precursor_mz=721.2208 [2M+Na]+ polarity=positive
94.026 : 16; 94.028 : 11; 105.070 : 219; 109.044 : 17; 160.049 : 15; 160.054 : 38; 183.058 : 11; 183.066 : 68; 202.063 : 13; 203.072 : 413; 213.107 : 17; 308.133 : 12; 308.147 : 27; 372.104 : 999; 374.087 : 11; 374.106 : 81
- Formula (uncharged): C18H20FNO3S
- Tentative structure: Cc1cccc(CS(=O)(=O)CC(=O)N(C)Cc2ccccc2F)c1
- Instrument: Bruker timsTOF Pro 2
- Collision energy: 60 eV
- Collision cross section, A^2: 264.2
